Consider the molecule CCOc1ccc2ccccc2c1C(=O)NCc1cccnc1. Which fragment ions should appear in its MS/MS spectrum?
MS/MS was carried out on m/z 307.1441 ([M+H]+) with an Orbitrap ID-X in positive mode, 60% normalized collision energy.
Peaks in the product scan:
intense, over 30%	171.0441
moderate, 5 to 30%	107.0603 108.0681 115.0542 143.0491 181.0648
faint, up to 5%	135.0553 199.0753
